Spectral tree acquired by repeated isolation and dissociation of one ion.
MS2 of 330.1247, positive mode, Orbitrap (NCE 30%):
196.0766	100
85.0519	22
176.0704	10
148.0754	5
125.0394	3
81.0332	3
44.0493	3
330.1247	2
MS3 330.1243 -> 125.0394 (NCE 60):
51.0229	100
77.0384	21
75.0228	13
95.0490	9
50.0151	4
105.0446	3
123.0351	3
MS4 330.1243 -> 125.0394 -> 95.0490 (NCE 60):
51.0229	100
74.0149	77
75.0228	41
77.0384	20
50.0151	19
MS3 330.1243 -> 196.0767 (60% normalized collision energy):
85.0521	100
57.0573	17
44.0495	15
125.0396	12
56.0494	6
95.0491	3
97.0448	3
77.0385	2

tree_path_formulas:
C17H17FN3O3+ -(C10H11N3O2)-> C7H6FO+
C17H17FN3O3+ -(C7H6N2O)-> C10H11FNO2+
Which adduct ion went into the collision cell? [M+H]+. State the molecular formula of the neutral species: C17H16FN3O3. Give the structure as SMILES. c1occc1-c1cnn(CCNC(=O)COc2ccccc2F)c1.
